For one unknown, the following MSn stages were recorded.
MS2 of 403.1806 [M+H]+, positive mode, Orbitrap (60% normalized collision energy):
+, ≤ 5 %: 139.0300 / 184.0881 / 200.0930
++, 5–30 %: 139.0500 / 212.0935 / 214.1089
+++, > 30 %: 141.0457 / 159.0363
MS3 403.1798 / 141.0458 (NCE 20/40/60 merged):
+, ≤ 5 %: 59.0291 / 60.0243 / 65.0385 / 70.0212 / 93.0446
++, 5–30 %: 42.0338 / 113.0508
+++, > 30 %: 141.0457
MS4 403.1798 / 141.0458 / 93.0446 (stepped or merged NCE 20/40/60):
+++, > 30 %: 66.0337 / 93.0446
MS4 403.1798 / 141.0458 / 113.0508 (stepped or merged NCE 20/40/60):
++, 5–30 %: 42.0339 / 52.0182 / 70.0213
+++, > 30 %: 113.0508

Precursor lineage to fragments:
C18H21F2N8O+, minus C12H15FN6 gives C6H6FN2O+, minus CHFO gives C5H5N2+
C18H21F2N8O+, minus C12H15FN6 gives C6H6FN2O+, minus CO gives C5H6FN2+
Assigned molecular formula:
C18H20F2N8O
Molecular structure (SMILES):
C(=O)(c1cn(C)nc1C(F)F)N1CC2CN(c3ncnc4c3ncn4C)CC2C1
